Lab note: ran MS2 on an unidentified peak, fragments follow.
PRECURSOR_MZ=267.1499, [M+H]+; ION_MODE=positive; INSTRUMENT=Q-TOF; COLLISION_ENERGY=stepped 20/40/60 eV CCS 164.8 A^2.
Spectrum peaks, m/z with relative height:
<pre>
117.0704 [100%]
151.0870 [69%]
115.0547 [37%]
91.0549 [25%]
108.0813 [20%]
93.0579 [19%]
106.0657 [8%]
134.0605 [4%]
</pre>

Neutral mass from [M+H]+: 267.1499 - 1.0073 = 266.1426 Da.
Considering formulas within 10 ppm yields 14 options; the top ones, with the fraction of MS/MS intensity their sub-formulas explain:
C14H19FN2O2 -1.6 ppm, 100%
C17H18N2O +2.7 ppm, 100%
C7H16F2N8O +4.2 ppm, 88%
C14H22N2OS -10.0 ppm, 100%
Rather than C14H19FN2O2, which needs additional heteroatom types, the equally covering C17H18N2O is selected (+2.7 ppm, RDBE 10).
Which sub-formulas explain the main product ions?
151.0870 C8H11N2O+, loss of C9H8
134.0605 C8H8NO+, loss of C9H11N
117.0704 C9H9+, loss of C8H10N2O
115.0547 C9H7+, loss of C8H12N2O
108.0813 C7H10N+, loss of C10H9NO
106.0657 C7H8N+, loss of C10H11NO
93.0579 C6H7N+, loss of C11H12NO
91.0549 C7H7+, loss of C10H12N2O; benzyl/tropylium
Assign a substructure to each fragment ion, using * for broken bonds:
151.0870 *NC(=O)Nc1ccc(C)cc1
134.0605 *C(=O)Nc1ccc(C)cc1
117.0704 *C1CCc2ccccc21
115.0547 *C1CCc2ccccc21
Hence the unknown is c1(C)ccc(NC(=O)NC2CCc3ccccc32)cc1, corresponding to C17H18N2O.
